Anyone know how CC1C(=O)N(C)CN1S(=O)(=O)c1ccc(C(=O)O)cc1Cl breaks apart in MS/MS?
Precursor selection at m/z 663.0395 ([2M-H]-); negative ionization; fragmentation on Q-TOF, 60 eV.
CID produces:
174.9632	100%
111.0009	55%
180.0249	12%
180.0223	11%
110.9982	8%
164.9955	6%
